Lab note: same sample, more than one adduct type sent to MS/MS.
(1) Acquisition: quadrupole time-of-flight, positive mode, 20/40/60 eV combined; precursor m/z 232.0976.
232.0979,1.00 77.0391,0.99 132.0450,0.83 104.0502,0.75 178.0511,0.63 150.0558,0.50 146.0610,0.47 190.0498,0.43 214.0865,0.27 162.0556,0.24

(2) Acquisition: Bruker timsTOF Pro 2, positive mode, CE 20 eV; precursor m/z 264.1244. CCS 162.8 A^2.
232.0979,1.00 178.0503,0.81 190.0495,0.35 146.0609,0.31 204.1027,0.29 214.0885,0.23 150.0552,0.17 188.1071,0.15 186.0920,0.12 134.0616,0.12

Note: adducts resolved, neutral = 263.1165 from 232.0976 as [M+H-CH3OH]+, 263.1171 from 264.1244 as [M+H]+.
Formula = C14H17NO4
Fragments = from the [M+H-CH3OH]+ precursor, 178.0511 C9H8NO3+; 150.0558 C8H8NO2+; 132.0450 C8H6NO+; 104.0502 C7H6N+; 77.0391 C6H5+
Smiles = COC(C(=O)Nc1ccc(C)c(C(=O)O)c1)C1CC1
Name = 5-(2-cyclopropyl-2-methoxyacetamido)-2-methylbenzoic acid
